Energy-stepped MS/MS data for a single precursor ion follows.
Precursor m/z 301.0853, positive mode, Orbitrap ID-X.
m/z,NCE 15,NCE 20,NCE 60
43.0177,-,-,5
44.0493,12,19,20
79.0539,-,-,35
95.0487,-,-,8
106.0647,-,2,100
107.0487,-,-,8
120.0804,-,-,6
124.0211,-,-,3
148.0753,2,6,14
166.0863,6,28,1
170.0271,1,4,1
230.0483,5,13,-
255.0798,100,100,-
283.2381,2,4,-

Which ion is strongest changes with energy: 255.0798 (C11H15N2O3S+) at the low end, 106.0647 (C7H8N+) at the high end.
Q: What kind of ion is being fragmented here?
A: [M+H]+
Q: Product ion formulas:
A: 255.0798 C11H15N2O3S+; 230.0483 C9H12NO4S+; 148.0753 C9H10NO+; 106.0647 C7H8N+; 44.0493 C2H6N+
Q: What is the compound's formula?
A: C12H16N2O5S
Q: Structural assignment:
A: CC(=O)Nc1ccc(C)c(S(=O)(=O)N(C)CC(=O)O)c1
